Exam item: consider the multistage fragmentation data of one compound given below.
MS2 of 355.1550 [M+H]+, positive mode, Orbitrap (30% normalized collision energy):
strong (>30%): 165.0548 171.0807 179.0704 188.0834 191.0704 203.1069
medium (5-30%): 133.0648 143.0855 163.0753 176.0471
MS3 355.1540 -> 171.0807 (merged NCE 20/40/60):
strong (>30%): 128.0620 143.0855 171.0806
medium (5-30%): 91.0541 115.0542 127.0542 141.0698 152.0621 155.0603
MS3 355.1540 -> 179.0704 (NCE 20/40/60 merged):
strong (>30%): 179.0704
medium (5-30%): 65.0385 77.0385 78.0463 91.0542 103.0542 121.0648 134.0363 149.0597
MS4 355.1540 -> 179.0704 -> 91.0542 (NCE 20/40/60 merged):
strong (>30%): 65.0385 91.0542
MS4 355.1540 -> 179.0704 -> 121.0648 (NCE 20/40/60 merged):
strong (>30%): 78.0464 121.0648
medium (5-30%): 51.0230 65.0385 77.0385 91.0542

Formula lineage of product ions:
C21H23O5+ -(C9H12O4)-> C12H11O+
C21H23O5+ -(C11H12O2)-> C10H11O3+ -(C3H4O3)-> C7H7+
C21H23O5+ -(C11H12O2)-> C10H11O3+ -(C2H2O2)-> C8H9O+
- Predicted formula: C21H22O5
- What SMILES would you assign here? CC=Cc1cc(OC)c2c(c1)C(C)C(c1cc(OC)c3c(c1)OCO3)O2
